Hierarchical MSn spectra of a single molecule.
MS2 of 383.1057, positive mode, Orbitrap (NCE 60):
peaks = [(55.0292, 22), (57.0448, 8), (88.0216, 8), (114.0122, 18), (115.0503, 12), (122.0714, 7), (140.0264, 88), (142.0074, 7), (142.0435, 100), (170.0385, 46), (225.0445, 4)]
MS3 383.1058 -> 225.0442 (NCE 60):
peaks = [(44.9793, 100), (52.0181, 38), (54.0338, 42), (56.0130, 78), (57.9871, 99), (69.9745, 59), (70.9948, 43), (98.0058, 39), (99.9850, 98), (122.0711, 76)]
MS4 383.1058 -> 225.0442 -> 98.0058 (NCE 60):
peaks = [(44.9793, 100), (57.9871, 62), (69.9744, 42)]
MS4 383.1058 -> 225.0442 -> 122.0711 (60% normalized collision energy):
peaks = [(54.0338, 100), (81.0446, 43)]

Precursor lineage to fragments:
C15H20ClN6O2S+ -(C7H11ClN2)-> C8H9N4O2S+
State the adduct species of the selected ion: [M+H]+
Neutral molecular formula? C15H19ClN6O2S
What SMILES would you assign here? C(Nc1cccc(Cl)c1)c1nnc(SCC(=O)NC(=O)NC)n1CC
